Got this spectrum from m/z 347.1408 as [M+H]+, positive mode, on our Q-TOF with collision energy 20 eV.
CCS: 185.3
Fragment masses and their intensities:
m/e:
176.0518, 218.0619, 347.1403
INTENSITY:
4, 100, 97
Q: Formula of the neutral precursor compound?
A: C18H19FN2O4
Q: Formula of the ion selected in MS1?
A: C18H20FN2O4+
Q: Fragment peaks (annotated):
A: 218.0619 C12H9FNO2+; 176.0518 C10H7FNO+
Q: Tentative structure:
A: CC1(C(=O)O)CCN(C(=O)CCc2ncc(-c3ccc(F)cc3)o2)C1
